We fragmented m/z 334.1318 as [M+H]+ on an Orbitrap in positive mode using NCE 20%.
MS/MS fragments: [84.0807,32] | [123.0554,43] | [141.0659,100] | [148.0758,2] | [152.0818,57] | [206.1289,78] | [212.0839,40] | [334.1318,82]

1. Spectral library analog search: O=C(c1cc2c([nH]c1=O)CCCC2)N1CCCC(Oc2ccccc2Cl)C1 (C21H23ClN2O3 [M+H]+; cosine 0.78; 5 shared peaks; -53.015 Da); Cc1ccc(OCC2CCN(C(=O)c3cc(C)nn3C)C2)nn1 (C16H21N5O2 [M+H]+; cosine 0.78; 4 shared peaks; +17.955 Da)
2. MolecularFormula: C17H20ClN3O2
3. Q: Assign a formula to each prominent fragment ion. 212.0839 C11H15ClNO+, 206.1289 C11H16N3O+, 152.0818 C7H10N3O+, 123.0554 C6H7N2O+, 84.0807 C5H10N+
4. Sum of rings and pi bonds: 9
5. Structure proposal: Cc1[nH]nc(C(=O)N2CCC(Oc3ccccc3Cl)CC2)c1C
